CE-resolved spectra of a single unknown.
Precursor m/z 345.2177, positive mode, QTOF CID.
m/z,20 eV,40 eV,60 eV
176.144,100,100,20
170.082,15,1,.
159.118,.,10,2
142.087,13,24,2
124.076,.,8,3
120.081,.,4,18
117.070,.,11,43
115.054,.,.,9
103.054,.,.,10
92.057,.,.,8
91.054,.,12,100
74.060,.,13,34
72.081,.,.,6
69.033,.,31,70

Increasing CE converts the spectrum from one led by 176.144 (C12H18N+) to one led by 91.054 (C7H7+).
1. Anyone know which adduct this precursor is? [M+H]+
2. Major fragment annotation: 176.144 C12H18N+; 170.082 C8H12NO3+; 142.087 C7H12NO2+; 120.081 C8H10N+; 117.070 C9H9+; 91.054 C7H7+; 74.060 C3H8NO+; 69.033 C4H5O+
3. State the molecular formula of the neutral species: C20H28N2O3
4. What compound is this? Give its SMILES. CC(O)C(NC(=O)C1CC1)C(=O)N1CC(c2ccccc2)C(C)(C)C1
